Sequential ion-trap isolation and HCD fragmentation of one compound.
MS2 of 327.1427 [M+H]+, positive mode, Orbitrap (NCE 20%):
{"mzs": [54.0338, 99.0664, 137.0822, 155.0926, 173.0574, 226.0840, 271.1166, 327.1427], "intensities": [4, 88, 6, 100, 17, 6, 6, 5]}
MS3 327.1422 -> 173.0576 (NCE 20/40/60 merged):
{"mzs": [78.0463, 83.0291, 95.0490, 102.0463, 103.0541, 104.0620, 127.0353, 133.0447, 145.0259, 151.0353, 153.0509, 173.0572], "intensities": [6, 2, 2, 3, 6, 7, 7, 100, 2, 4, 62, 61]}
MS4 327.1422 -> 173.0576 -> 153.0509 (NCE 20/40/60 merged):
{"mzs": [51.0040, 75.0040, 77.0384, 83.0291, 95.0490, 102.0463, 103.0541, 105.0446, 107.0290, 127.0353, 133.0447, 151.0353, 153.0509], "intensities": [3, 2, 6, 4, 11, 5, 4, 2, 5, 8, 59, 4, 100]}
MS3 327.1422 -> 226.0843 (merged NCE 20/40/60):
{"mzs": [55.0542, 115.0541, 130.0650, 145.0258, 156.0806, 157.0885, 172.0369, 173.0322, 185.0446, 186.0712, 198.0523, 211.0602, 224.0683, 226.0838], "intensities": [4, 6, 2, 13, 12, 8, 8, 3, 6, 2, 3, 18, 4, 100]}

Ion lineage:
C15H18F3N4O+ -(C6H10N4O)-> C9H8F3+ -(FH)-> C9H7F2+
What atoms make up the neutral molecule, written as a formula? C15H17F3N4O
Top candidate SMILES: CCC(=O)NCc1cn(C(C)c2ccc(C(F)(F)F)cc2)nn1
